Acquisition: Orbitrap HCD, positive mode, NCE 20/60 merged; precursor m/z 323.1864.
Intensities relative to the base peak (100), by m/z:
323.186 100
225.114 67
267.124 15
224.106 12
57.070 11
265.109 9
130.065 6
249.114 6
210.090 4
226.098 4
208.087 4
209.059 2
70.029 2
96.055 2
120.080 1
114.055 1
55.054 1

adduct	[M+H]+
fragments	267.124 C15H15N4O+; 265.109 C15H13N4O+; 249.114 C15H13N4+; 225.114 C13H13N4+; 208.087 C13H10N3+; 57.070 C4H9+
diagnostic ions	57.070 = butyl cation
formula	C19H22N4O
smiles	Cc1c(-c2cccc(NC(=O)CC(C)(C)C)c2)nc2ncccn12
